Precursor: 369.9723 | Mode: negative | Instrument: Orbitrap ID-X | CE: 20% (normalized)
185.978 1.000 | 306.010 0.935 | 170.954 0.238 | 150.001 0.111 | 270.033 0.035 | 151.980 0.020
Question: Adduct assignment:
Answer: [M-H]-
Question: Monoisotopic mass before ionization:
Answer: 370.9801
Question: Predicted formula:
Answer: C13H10ClN3O4S2
Question: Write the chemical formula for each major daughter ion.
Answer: 306.010 C13H9ClN3O2S-; 270.033 C13H8N3O2S-; 185.978 C7H5ClNOS-; 150.001 C7H4NOS-
Question: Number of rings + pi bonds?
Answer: 10
Question: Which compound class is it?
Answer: Organic acids and derivatives > Carboxylic acids and derivatives > Amino acids, peptides, and analogues
Question: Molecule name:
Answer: Lornoxicam
Question: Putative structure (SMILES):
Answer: CN1C(C(=O)Nc2ccccn2)=C(O)c2sc(Cl)cc2S1(=O)=O
